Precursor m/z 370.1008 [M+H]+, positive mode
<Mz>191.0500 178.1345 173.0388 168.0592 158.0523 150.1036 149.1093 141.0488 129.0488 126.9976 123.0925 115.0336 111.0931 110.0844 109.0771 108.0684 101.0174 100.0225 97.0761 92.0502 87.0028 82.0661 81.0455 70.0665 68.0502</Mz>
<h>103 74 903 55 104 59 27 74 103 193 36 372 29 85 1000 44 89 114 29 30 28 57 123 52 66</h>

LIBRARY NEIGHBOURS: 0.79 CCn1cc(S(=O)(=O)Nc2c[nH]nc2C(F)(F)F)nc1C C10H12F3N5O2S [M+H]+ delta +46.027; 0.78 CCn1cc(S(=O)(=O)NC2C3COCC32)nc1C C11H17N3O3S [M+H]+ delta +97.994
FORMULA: C14H19N5O3S2
FRAGMENTS: 129.0488 C5H9N2S+; 126.9976 C4H3N2OS+; 115.0336 C4H7N2S+; 109.0771 C6H9N2+; 81.0455 C4H5N2+
DIAGNOSTIC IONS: 70.0665 = pyrrolinium (proline/pyrrolidine immonium)
SMILES: S(=O)(=O)(c1cn(CC)c(C)n1)N1CCCC1C(=O)Nc1nccs1
NAME: 1-[(1-ethyl-2-methyl-1H-imidazol-4-yl)sulfonyl]-N-(1,3-thiazol-2-yl)pyrrolidine-2-carboxamide
INSTRUMENT: Bruker timsTOF Pro 2
COLLISION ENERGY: 60 eV
CCS: 182.8
